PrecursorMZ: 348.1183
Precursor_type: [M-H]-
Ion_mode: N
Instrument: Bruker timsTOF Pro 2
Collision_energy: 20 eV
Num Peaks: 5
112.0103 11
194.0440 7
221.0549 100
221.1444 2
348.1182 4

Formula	C17H20FN3O2S
Fragments	221.0549 C11H10FN2S-, 194.0440 C10H9FNS-, 112.0103 C4H4N2S-
Groups	amide, benzene ring, thiazole, aryl fluoride
Smiles	CCNC(=O)CCC(=O)Nc1nc(C)c(Cc2ccc(F)cc2)s1
Name	N-ethyl-N'-{5-[(4-fluorophenyl)methyl]-4-methyl-1,3-thiazol-2-yl}butanediamide
